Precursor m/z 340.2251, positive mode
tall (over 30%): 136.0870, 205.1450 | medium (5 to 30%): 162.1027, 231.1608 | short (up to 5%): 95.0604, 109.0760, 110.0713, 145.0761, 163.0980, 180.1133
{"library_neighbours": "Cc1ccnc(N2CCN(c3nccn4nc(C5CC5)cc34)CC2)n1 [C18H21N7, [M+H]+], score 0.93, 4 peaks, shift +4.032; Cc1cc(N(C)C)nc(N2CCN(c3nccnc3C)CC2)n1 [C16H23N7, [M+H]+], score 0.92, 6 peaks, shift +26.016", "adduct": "[M+H]+", "candidate_formulas": "C16H34ClNO4 (+0.6 ppm), C20H28F3N (+1.3 ppm), C18H25N7 (+2.0 ppm), C14H30FN3O5 (+2.6 ppm), C10H29N9O2S (+3.9 ppm); 13 CHNOPSFCl formulas within 5 ppm", "formula": "C18H25N7", "fragments": "231.1608 C13H19N4+, 205.1450 C11H17N4+, 162.1027 C9H12N3+, 145.0761 C9H9N2+, 136.0870 C7H10N3+, 110.0713 C5H8N3+", "rdbe": "10", "smiles": "Cc1ccc(N2CCN(c3nc(C)cc(N4CCCC4)n3)CC2)nn1", "name": "4-methyl-2-[4-(6-methylpyridazin-3-yl)piperazin-1-yl]-6-(pyrrolidin-1-yl)pyrimidine", "instrument": "Orbitrap ID-X", "collision_energy": "NCE 60"}
